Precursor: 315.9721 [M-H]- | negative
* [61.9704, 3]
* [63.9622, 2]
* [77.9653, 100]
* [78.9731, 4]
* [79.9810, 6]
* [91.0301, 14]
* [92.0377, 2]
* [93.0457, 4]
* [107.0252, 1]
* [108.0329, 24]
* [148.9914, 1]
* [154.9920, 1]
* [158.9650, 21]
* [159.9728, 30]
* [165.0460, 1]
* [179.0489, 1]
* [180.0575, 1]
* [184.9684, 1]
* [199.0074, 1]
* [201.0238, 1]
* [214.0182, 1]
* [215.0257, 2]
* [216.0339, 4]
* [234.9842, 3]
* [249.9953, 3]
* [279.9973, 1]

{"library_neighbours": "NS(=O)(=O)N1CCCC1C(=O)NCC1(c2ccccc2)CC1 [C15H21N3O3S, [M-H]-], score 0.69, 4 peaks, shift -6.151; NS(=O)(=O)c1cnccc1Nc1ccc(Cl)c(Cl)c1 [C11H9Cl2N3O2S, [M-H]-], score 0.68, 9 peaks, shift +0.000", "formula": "C11H9Cl2N3O2S", "precursor_ion": "C11H8Cl2N3O2S-", "smiles": "NS(=O)(=O)c1cccnc1Nc1cccc(Cl)c1Cl", "instrument": "Orbitrap ID-X", "collision_energy": "NCE 60%"}
